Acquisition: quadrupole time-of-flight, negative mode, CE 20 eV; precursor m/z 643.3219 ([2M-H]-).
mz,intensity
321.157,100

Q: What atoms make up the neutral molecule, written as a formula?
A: C15H22N4O4
